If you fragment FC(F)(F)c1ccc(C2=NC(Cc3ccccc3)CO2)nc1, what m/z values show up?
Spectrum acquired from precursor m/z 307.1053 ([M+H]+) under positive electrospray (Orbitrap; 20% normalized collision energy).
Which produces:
# Abundant, above 30% of base peak
117.0697 [C9H9+], 307.1050 [C16H14F3N2O+]
# Less abundant, 5-30%
91.0541 [C7H7+], 173.0321 [C7H4F3N2+], 191.0425 [C7H6F3N2O+]
# Low abundance, below 5%
105.0697 [C8H9+], 192.0264 [C10H4F2NO+]
